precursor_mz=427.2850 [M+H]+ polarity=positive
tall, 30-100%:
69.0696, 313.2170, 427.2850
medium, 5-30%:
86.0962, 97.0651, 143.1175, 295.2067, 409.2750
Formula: C27H38O4
Fragments: 409.2750 C27H37O3+; 313.2170 C21H29O2+; 295.2067 C21H27O+; 97.0651 C6H9O+; 69.0696 C5H9+
Name: (25R)-Spirost-4-ene-3,12-dione
Smiles: CC1CCC2(OC1)OC1CC3C4CCC5=CC(=O)CCC5(C)C4CC(=O)C3(C)C1C2C
Instrument: Orbitrap ID-X
Collision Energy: NCE 20/30/60 merged
